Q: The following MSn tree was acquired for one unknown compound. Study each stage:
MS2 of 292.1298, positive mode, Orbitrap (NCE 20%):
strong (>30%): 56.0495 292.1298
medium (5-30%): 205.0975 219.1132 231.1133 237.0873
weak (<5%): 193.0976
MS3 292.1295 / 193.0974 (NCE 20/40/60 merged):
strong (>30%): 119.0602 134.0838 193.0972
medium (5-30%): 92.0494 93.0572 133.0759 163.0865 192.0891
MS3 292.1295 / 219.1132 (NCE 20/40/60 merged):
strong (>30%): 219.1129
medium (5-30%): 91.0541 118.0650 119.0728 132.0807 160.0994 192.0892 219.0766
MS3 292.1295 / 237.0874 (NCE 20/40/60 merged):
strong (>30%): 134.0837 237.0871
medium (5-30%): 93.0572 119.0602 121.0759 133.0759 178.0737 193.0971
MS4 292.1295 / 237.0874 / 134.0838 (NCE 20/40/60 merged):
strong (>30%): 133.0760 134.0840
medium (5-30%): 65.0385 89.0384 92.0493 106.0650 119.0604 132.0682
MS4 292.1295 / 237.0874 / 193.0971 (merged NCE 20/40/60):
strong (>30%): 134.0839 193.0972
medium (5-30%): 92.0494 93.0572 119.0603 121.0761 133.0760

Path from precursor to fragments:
C14H18N3O4+, minus C4H5NO2 gives C10H13N2O2+
C14H18N3O4+, minus C2H3NO2 gives C12H15N2O2+
C14H18N3O4+, minus C3H5N gives C11H13N2O4+, minus C3H3O4 gives C8H10N2+
C14H18N3O4+, minus C3H5N gives C11H13N2O4+, minus CO2 gives C10H13N2O2+
What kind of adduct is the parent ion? [M+H]+. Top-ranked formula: C14H17N3O4. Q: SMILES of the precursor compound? NCC1CN(c2ccc(N3CCOCC3=O)cc2)C(=O)O1.
